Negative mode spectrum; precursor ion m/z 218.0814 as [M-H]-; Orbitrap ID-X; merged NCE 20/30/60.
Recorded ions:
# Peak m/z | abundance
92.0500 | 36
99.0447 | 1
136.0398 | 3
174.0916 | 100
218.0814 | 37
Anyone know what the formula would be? C12H13NO3. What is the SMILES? c1(NC(=O)C2CC2C)ccc(C(=O)O)cc1.
